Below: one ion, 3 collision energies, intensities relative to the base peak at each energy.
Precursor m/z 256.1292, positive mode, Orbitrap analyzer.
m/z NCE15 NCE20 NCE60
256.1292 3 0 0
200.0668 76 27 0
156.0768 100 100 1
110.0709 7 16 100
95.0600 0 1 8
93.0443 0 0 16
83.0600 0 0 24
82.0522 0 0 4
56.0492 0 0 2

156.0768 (C6H10N3O2+) rules the low-energy spectrum, and 110.0709 (C5H8N3+) rules the high-energy one.
adduct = [M+H]+
formula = C11H17N3O4
class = Carboxylic acids and derivatives / Amino acids, peptides, and analogues
smiles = CC(C)(C)OC(=O)NC(Cc1cnc[nH]1)C(=O)O
name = Boc-His-OH
